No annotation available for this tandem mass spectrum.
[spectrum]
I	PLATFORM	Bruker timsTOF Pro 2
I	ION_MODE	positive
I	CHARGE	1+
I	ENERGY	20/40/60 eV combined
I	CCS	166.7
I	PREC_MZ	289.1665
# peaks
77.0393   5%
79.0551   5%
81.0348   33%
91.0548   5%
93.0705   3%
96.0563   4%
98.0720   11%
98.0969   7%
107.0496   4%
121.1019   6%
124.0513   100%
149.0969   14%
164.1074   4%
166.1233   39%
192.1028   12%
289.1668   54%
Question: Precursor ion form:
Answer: [M+H]+
Question: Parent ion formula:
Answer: C15H21N4O2+
Question: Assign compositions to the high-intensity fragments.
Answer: 166.1233 C10H16NO+; 124.0513 C5H6N3O+; 81.0348 C5H5O+
Question: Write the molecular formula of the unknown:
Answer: C15H20N4O2
Question: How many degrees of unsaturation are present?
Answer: 8
Question: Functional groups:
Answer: urea; furan; pyrazole
Question: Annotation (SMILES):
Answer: C1CCCCC(c2ccco2)N1C(=O)Nc1ccnn1C
Question: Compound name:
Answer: 2-(furan-2-yl)-N-(1-methyl-1H-pyrazol-5-yl)azepane-1-carboxamide
